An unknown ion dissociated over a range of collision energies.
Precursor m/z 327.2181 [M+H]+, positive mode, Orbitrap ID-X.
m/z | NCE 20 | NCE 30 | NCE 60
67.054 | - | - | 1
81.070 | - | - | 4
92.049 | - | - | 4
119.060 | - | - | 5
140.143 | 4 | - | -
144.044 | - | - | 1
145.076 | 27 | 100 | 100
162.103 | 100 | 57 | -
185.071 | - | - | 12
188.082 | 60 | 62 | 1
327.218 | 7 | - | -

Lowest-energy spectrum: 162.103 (C9H12N3+) on top. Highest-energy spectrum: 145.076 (C9H9N2+) on top.
Q: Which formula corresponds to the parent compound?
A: C19H26N4O
Q: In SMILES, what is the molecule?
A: CC(NC(=O)NC1CCC2CCCC2C1)c1nc2ccccc2[nH]1
